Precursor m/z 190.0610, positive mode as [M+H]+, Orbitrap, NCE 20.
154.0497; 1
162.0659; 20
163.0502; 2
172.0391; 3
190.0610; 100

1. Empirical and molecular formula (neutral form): C9H7N3O2
